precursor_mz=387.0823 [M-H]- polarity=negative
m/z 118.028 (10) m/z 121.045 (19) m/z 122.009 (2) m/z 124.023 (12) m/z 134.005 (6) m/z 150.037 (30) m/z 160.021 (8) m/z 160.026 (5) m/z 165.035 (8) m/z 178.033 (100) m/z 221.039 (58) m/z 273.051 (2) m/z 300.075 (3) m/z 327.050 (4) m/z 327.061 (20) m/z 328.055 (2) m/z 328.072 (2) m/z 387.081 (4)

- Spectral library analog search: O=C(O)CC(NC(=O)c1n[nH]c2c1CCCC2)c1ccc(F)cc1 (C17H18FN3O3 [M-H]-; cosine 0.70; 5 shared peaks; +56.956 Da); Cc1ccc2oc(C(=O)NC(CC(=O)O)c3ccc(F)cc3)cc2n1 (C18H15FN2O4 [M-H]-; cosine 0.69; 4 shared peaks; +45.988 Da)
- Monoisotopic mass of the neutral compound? 388.0893
- Give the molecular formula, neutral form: C19H17FN2O4S
- Key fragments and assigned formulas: 327.061 C17H12FN2O2S-; 327.050 C18H12FO3S-; 221.039 C10H9N2O2S-; 178.033 C9H8NOS-; 150.037 C8H8NS-; 124.023 C6H6NS-; 121.045 C8H6F-; 118.028 C7H4NO-
- Best-matching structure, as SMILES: CC1Sc2ccc(C(=O)NC(CC(=O)O)c3ccc(F)cc3)cc2NC1=O
- MS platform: Bruker timsTOF Pro 2
- Collision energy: 40 eV
- CCS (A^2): 201.1
